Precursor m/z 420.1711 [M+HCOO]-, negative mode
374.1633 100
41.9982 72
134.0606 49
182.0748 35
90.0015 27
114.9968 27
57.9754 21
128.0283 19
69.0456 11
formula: C18H25N5O2S
precursor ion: C19H26N5O4S-
diagnostic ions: 41.9982 = cyanate
smiles: CCn1c(SCC(N)=O)nnc1C(NC(=O)c1cccc(C)c1)C(C)C
instrument: Orbitrap ID-X, MSn scans merged into one pseudo-MS2
collision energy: NCE 15/20/40/60 merged
